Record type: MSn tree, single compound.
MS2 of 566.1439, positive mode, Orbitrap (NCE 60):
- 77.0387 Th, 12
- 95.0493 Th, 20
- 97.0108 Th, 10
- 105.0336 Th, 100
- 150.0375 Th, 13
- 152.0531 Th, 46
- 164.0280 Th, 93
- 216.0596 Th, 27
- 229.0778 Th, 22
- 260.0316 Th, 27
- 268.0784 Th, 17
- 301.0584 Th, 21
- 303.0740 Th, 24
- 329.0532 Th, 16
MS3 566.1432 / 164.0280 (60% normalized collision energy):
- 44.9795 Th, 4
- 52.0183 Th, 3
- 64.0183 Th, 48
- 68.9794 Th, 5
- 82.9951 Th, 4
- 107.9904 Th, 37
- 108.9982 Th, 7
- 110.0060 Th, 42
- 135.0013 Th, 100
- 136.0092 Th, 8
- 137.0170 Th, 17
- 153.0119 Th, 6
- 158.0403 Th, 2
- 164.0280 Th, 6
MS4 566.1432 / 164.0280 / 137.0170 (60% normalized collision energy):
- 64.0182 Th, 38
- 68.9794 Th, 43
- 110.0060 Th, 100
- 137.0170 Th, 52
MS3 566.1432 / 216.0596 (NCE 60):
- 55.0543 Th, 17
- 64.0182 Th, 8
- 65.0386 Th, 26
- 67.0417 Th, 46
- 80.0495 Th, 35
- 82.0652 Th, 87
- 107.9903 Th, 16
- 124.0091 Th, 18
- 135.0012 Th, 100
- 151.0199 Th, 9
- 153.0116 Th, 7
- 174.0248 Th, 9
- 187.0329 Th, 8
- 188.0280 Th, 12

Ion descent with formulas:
C29H24N7O2S2+, minus C22H18N4O2S gives C7H6N3S+, minus CHN gives C6H5N2S+
C29H24N7O2S2+, minus C18H14N4O2S gives C11H10N3S+
Adduct	[M+H]+
Formula	C29H23N7O2S2
Smiles	O=C(c1ccccc1)c1ccc2nc(NC(=O)c3csc(C4CCN(c5ncnc6ccsc56)CC4)n3)[nH]c2c1
